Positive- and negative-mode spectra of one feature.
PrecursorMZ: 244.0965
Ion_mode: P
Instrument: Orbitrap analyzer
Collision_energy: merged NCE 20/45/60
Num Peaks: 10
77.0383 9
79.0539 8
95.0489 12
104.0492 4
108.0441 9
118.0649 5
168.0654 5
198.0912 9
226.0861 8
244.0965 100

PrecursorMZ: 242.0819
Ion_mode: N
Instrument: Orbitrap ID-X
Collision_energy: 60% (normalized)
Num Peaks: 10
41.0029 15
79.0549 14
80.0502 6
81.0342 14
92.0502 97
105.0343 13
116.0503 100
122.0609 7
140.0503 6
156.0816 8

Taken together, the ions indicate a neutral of 243.0892 from 244.0965 as [M+H]+, 243.0892 from 242.0819 as [M-H]-.
FORMULA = C14H13NO3
FRAGMENTS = from the [M+H]+ precursor, 226.0861 C14H12NO2+, 198.0912 C13H12NO+, 108.0441 C6H6NO+, 79.0539 C6H7+, 77.0383 C6H5+
SMILES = Cc1cc(=O)n(-c2ccccc2)c(C)c1C(=O)O
NAME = 2,4-dimethyl-6-oxo-1-phenyl-1,6-dihydropyridine-3-carboxylic acid
